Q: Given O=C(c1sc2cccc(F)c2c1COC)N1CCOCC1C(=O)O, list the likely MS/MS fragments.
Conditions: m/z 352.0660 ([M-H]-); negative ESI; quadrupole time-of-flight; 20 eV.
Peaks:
* '165.018': 3 "C9H6FS-"
* '195.029': 100 "C10H8FOS-"
* '239.018': 12
* '276.050': 7 "C14H11FNO2S-"
* '308.075': 4 "C15H15FNO3S-"
* '352.065': 10 "C16H15FNO5S-"
CCS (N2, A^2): 179.1
